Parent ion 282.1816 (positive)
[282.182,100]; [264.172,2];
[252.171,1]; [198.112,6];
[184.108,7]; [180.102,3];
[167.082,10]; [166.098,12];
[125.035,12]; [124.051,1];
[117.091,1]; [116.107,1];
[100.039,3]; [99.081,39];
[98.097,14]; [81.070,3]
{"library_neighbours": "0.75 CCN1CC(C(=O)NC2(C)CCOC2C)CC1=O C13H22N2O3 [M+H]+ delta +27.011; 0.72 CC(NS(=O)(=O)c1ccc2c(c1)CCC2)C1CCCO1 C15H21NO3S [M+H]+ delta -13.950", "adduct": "[M+H]+", "neutral_mass": "281.1739", "formula": "C14H23N3O3", "fragments": "167.082 C8H11N2O2+, 166.098 C8H12N3O+, 125.035 C5H5N2O2+, 99.081 C6H11O+, 98.097 C6H12N+", "groups": "amide", "smiles": "CC(C)c1noc(CCC(=O)NC2(C)CCOC2C)n1", "name": "N-(2,3-dimethyloxolan-3-yl)-3-[3-(propan-2-yl)-1,2,4-oxadiazol-5-yl]propanamide", "instrument": "Bruker timsTOF Pro 2", "collision_energy": "20 eV", "ccs": "164.3"}
